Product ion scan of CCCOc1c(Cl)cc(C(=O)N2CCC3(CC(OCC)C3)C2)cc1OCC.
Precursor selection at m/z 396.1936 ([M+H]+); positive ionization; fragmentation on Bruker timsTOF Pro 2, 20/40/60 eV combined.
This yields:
strong (>30%): 170.985 199.017 [C9H8ClO3+] 396.195 [C21H31ClNO4+]
medium (5-30%): 142.990 241.064 354.148 [C18H25ClNO4+]
weak (<5%): 77.039 [C6H5+] 91.055 [C7H7+] 93.070 [C7H9+] 107.013 350.153 [C19H25ClNO3+]
